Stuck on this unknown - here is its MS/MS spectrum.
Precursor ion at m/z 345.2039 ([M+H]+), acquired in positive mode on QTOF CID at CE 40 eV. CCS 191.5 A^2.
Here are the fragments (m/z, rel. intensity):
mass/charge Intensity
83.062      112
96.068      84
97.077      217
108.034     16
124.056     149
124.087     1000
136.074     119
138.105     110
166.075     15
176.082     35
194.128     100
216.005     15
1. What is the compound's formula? C17H24N6O2
2. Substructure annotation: lactam; tertiary amine; piperazine; pyrazole
3. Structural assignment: Cc1cc(N2CCC(N3CCN(Cc4ccon4)CC3)C2=O)n(C)n1
